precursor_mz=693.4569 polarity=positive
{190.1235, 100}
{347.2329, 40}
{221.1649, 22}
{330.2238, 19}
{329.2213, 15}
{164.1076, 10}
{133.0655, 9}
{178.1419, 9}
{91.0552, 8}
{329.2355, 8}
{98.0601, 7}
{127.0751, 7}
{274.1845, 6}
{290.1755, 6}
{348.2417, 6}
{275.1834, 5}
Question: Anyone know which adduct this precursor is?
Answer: [2M+H]+
Question: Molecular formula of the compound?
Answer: C20H30N2O3
Question: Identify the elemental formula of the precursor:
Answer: C40H61N4O6+
Question: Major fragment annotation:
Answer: 347.2329 C20H31N2O3+; 329.2213 C20H29N2O2+; 221.1649 C13H21N2O+; 190.1235 C12H16NO+; 164.1076 C10H14NO+; 133.0655 C9H9O+; 98.0601 C5H8NO+; 91.0552 C7H7+
Question: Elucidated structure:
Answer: CN(CC1OCCN(C)C1c1ccccc1)C(=O)C1CCC(O)CC1
Question: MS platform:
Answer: Bruker timsTOF Pro 2
Question: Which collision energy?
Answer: 60 eV
Question: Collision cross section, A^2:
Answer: 268.9
